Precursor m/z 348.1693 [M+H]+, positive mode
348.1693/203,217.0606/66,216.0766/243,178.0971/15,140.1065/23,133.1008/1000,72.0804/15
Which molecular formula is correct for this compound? C21H21N3O2
Product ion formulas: 216.0766 C11H10N3O2+, 133.1008 C10H13+
Any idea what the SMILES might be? Cc1cc(C)cc(C(C)NC(=O)c2ccc(=O)n(-c3ccccc3)n2)c1
Instrument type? Orbitrap ID-X
Energy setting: NCE 20
